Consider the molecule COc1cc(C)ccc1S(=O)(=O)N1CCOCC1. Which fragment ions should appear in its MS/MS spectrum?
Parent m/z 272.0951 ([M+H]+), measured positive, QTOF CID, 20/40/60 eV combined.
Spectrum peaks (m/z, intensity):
121.0654 (100, C8H9O+), 185.0276 (91, C8H9O3S+), 91.0544 (51, C7H7+), 78.0463 (28, C6H6+), 77.0387 (27, C6H5+), 137.0604 (25), 106.0417 (8, C7H6O+), 187.0256 (7), 86.0600 (6, C4H8NO+), 65.0386 (5), 272.0939 (3, C12H18NO4S+), 105.0344 (2, C7H5O+)
